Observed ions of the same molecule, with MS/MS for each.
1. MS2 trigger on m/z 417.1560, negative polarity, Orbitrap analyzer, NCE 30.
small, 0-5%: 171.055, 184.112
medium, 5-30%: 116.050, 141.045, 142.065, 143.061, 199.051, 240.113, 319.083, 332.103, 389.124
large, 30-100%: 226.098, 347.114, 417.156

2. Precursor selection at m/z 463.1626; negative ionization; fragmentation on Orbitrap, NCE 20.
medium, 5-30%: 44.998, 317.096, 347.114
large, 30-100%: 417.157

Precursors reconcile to 418.1633 from 417.1560 as [M-H]-; 418.1644 from 463.1626 as [M+HCOO]-.
1. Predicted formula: C23H22N4O4
2. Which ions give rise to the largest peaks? from the [M-H]- precursor, 347.114 C19H15N4O3-, 319.083 C17H11N4O3-, 240.113 C14H14N3O-, 226.098 C13H12N3O-, 142.065 C10H8N-
3. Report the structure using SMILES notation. c1cccc2c1cc(-c1nnc(CCC)o1)n2CC(=O)Nc1ccc2c(c1)OCCO2
